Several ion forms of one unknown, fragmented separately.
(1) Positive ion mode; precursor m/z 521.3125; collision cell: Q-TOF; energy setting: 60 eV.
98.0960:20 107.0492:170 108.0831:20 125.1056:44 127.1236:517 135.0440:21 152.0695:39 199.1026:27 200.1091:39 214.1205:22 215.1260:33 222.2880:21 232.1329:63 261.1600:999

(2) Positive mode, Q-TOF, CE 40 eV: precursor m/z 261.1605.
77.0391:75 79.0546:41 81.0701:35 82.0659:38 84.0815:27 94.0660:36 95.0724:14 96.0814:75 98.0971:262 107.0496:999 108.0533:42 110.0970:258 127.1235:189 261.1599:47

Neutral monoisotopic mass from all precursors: 260.1526 from 521.3125 as [2M+H]+; 260.1532 from 261.1605 as [M+H]+.
1. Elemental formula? C15H20N2O2
2. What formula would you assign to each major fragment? from the [M+H]+ precursor, 127.1235 C7H15N2+, 110.0970 C7H12N+, 107.0496 C7H7O+, 98.0971 C6H12N+, 77.0391 C6H5+
3. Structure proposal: O=C(Cc1cccc(O)c1)N1CCC2(CCNC2)C1
